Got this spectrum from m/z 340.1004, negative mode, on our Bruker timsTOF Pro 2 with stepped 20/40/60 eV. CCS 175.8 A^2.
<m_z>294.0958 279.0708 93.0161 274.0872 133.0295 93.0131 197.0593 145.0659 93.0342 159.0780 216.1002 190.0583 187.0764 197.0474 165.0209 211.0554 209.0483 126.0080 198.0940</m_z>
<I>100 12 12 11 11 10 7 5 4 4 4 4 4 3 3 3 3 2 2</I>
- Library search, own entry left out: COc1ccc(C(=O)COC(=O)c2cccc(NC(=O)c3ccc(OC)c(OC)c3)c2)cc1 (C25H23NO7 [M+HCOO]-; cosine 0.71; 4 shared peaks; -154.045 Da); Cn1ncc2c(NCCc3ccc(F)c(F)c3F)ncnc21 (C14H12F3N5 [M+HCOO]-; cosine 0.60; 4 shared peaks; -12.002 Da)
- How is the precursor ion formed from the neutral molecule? [M+HCOO]-
- Uncharged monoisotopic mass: 295.1020
- Formula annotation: C15H15F2NO3
- Molecular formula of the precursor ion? C16H16F2NO5-
- Major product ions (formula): 294.0958 C15H14F2NO3-, 274.0872 C15H13FNO3-, 197.0593 C13H9O2-, 187.0764 C12H11O2-, 145.0659 C10H9O-, 93.0161 C3H3F2O-
- What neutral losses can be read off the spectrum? CH2O2 (formic acid from the adduct) to 294.0958
- Structure, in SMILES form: CCc1oc2ccccc2c1C(=O)N1CC(O)(C(F)F)C1
